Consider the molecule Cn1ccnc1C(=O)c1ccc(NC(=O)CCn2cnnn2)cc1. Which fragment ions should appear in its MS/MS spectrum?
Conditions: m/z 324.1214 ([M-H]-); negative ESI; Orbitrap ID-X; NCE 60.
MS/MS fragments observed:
Abundant [>30%]: 69.0203 [CHN4-] 200.0824 [C11H10N3O-]. Less abundant [5-30%]: 42.0094 81.0454 [C4H5N2-] 185.0589.
